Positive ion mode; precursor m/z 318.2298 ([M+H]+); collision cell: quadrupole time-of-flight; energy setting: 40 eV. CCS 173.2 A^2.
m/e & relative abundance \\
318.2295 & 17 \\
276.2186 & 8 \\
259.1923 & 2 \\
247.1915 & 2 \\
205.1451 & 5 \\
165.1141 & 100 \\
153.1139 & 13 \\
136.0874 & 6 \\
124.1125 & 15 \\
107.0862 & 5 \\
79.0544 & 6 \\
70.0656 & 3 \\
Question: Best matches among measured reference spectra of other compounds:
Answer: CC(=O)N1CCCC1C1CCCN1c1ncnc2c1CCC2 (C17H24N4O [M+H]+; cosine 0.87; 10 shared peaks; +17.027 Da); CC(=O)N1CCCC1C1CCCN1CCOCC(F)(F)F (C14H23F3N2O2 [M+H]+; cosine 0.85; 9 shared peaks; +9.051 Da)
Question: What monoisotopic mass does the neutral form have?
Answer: 317.2216
Question: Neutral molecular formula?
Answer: C17H27N5O
Question: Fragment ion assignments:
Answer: 165.1141 C8H13N4+; 153.1139 C7H13N4+; 124.1125 C8H14N+
Question: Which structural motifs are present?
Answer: amide, pyrrolidine, pyrimidine
Question: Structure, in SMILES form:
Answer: CC(=O)N1CCCC1C1CCCN1c1nc(C)cc(N(C)C)n1
